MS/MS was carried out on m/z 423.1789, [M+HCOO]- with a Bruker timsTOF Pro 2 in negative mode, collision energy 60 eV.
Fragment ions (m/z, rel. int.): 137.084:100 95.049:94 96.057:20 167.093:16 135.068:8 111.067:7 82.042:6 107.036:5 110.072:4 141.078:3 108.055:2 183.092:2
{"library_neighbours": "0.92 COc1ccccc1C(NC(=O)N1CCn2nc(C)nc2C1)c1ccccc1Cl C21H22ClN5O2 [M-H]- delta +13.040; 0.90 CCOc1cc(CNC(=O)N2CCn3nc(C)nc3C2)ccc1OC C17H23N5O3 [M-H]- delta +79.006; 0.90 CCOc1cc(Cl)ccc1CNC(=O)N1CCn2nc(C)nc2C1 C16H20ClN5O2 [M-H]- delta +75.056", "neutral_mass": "378.1804", "formula": "C20H22N6O2", "precursor_ion": "C21H23N6O4-", "smiles": "C(NC(=O)NCc1nnc2n1CCOCC2)c1ccc(-c2ccncc2)cc1", "name": "1-{[4-(pyridin-4-yl)phenyl]methyl}-3-({5H,6H,8H,9H-[1,2,4]triazolo[4,3-d][1,4]oxazepin-3-yl}methyl)urea"}
